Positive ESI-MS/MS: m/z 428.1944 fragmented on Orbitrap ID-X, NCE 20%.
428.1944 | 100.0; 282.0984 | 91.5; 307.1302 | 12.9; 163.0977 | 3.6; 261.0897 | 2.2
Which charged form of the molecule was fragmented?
[M+H]+
What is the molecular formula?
C22H21N9O
Write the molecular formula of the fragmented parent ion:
C22H22N9O+
Product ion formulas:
307.1302 C16H15N6O+; 163.0977 C8H11N4+
Top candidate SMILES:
O=C(c1cn(-c2cc(Nc3ccccc3)ncn2)cn1)N1CCN(c2ncccn2)CC1
Name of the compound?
N-PHENYL-6-{4-[4-(PYRIMIDIN-2-YL)PIPERAZINE-1-CARBONYL]-1H-IMIDAZOL-1-YL}PYRIMIDIN-4-AMINE
